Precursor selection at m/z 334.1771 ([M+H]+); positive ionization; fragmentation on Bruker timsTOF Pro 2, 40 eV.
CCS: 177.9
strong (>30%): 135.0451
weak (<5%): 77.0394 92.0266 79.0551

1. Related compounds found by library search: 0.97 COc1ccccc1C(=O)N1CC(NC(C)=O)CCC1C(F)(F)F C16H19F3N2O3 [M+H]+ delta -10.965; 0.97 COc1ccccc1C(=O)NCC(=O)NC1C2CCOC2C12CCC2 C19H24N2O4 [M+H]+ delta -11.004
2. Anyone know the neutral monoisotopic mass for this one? 333.1689
3. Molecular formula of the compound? C17H23N3O4
4. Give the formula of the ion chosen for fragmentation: C17H24N3O4+
5. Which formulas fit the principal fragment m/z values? 135.0451 C8H7O2+, 77.0394 C6H5+
6. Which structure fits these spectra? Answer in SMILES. COc1ccccc1C(=O)N1CCN(C2(C(N)=O)CCOC2)CC1
